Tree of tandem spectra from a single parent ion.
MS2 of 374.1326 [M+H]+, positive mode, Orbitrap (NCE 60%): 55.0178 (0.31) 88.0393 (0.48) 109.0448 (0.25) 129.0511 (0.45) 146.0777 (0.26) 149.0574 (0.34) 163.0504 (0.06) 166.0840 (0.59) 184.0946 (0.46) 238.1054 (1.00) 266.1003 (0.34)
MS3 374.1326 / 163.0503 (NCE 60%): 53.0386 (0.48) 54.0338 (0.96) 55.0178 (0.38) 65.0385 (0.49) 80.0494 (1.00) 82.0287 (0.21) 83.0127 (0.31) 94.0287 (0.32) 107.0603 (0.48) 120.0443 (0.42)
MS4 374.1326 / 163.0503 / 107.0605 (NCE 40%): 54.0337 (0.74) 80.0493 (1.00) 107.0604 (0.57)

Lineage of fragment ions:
C16H19F3N3O4+, minus C8H12F3NO2 gives C8H7N2O2+, minus C2O2 gives C6H7N2+
FORMULA	C16H18F3N3O4
SMILES	O=C(CCc1nc(-c2ccoc2)no1)N1CCCC(O)(C(F)(F)F)CC1
